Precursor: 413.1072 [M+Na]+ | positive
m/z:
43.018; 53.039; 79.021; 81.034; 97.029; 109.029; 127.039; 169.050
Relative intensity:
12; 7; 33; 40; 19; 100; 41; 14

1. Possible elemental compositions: C13H23ClN8S2 (+1.1 ppm), C16H13F3N8O (+3.9 ppm), C15H23FN4O3S2 (-4.1 ppm), C16H22O11 (+4.5 ppm), C12H20Cl2N10O (-4.8 ppm); 79 CHNOPSFCl formulas within 5 ppm
2. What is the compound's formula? C16H22O11
3. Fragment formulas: 169.050 C8H9O4+; 127.039 C6H7O3+; 109.029 C6H5O2+; 97.029 C5H5O2+; 81.034 C5H5O+
4. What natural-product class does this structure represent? Carbohydrates; Saccharides
5. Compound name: beta-D-Glucose pentaacetate
6. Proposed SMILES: CC(=O)OCC1OC(OC(C)=O)C(OC(C)=O)C(OC(C)=O)C1OC(C)=O
7. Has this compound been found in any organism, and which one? Wendlandia tinctoria
8. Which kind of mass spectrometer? Orbitrap ID-X
9. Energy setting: 60% (normalized)
